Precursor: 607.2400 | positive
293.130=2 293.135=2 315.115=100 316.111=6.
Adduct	[2M+Na]+
Neutral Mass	292.1245
Formula	C15H20N2O2S
Precursor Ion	C30H40N4NaO4S2+
Instrument	Bruker timsTOF Pro 2
Collision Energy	40 eV
Ccs	242.9
